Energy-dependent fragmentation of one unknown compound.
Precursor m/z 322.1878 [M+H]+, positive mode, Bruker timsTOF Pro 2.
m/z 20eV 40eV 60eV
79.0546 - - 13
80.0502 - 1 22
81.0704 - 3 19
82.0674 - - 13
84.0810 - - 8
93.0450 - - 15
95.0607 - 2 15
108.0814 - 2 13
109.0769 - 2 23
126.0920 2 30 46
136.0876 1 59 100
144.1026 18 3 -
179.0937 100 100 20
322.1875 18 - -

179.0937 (C8H11N4O+) dominates at low energy and 136.0876 (C7H10N3+) at high energy.
FRAGMENTS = 179.0937 C8H11N4O+; 144.1026 C7H14NO2+; 136.0876 C7H10N3+; 126.0920 C7H12NO+; 109.0769 C6H9N2+; 108.0814 C7H10N+; 95.0607 C5H7N2+; 93.0450 C5H5N2+
FORMULA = C15H23N5O3
NAME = 2-[1-({[2-(dimethylamino)pyrimidin-4-yl]methyl}carbamoyl)piperidin-3-yl]acetic acid
SMILES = CN(C)c1nccc(CNC(=O)N2CCCC(CC(=O)O)C2)n1
